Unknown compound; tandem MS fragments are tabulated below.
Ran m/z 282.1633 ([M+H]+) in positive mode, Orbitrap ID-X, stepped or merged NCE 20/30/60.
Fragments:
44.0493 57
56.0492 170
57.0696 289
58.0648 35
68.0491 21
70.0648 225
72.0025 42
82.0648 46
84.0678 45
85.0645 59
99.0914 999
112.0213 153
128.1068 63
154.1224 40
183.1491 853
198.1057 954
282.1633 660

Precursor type [M+H]+; M(neutral) = 282.1633 - 1.0073 = 281.1560 Da.
Even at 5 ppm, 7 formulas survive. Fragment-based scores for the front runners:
C14H23N3OS -0.6 ppm, 100%
C13H25ClFNO2 +0.8 ppm, 46%
C11H21F2N3O3 +3.3 ppm, 95%
C11H24FN3O2S -4.6 ppm, 73%
C7H20FN9S +4.9 ppm, 75%
Best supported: C14H23N3OS, mass error -0.6 ppm, RDBE 5.
My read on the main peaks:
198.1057 C9H16N3S+, loss of C5H8O
183.1491 C10H19N2O+, loss of C4H5NS
128.1068 C7H14NO+, loss of C7H10N2S
112.0213 C5H6NS+, loss of C9H18N2O
99.0914 C5H11N2+, loss of C9H13NOS
85.0645 C5H9O+, loss of C9H15N3S
70.0648 C4H8N+, loss of C10H16N2OS
57.0696 C4H9+, loss of C10H15N3OS; butyl cation
56.0492 C3H6N+, loss of C11H18N2OS
So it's C(CCC)C(=O)N1CCN(Cc2nc(C)cs2)CC1, which fits C14H23N3OS.
